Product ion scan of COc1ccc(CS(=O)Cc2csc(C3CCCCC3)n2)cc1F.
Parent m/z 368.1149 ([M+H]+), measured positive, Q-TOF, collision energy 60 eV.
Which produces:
77.039  23 C6H5+
91.054  4 C7H7+
96.037  7 C6H5F+
105.034  16 C7H5O+
109.045  6 C7H6F+
124.032  5 C7H5FO+
139.056  100 C8H8FO+
181.093  9 C10H15NS+
